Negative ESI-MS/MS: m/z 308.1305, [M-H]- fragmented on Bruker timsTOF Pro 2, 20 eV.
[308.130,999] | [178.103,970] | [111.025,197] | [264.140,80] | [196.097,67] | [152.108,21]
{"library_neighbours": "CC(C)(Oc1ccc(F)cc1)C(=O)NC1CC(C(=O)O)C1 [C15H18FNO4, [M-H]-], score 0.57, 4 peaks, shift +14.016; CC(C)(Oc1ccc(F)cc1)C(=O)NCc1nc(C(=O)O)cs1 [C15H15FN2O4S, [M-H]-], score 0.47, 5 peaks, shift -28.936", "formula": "C16H20FNO4", "fragments": "264.140 C15H19FNO2-; 178.103 C11H13FN-; 111.025 C6H4FO-", "neutral_losses": "CO2 (carbon dioxide) to 264.140", "smiles": "CC(C)(Oc1ccc(F)cc1)C(=O)N1CCCC(C(=O)O)C1"}
